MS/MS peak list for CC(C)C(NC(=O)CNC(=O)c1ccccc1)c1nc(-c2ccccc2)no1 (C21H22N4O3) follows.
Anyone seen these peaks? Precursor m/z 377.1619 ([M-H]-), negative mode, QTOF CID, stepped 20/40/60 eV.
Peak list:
STRONG, 30-100%: [113.0725,160.0407 [C9H6NO2-],177.0666 [C9H9N2O2-],231.1142 [C13H15N2O2-],256.1102 [C14H14N3O2-],274.1197,377.1628 [C21H21N4O3-]]
MEDIUM, 5-30%: [116.0506 [C8H6N-],125.0360,140.0588,141.0665,153.0665 [C7H9N2O2-]]
CCS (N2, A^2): 200.2
